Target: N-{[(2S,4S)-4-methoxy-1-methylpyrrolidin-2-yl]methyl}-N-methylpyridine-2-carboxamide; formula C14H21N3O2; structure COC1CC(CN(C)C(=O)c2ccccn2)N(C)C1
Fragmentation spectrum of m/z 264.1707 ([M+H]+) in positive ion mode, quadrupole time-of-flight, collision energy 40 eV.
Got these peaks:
High (above 30% of base peak) | 94.0664; 96.0820; 128.1076
Mid (5-30%) | 78.0350; 79.0554; 80.0509; 81.0585; 82.0662; 85.0657; 100.0767; 106.0299; 113.0845; 114.0920
Low (below 5%) | 68.0501; 84.0820; 119.0609
Ion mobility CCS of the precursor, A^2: 156.8
